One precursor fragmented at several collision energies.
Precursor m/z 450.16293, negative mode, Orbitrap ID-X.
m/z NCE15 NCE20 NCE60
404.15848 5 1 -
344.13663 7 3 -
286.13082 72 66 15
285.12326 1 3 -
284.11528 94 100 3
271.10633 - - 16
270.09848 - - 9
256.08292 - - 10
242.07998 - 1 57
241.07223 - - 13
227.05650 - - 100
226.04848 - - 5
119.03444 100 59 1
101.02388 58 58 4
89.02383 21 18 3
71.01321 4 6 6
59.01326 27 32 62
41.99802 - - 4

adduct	[M+HCOO]-
fragments	286.13082 C14H16N5O2-; 284.11528 C14H14N5O2-; 119.03444 C4H7O4-; 101.02388 C4H5O3-; 89.02383 C3H5O3-; 59.01326 C2H3O2-
formula	C18H23N5O6
np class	Alkaloids / Pseudoalkaloids
smiles	Cc1cc2nc3c(=O)[nH]c(=O)nc-3n(CC(O)C(O)C(O)CO)c2cc1N(C)C
name	Roseoflavin
main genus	Streptomyces
